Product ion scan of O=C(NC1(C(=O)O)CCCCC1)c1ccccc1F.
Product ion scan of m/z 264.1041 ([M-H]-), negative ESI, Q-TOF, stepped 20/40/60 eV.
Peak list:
Intense (over 30%):
264.104 [C14H15FNO3-],200.108 [C13H14NO-],95.031 [C6H4F-]
Moderate (5 to 30%):
216.102 [C13H14NO2-],157.053 [C10H7NO-],132.046,75.025 [C6H3-]
Faint (up to 5%):
118.031
CCS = 163.1
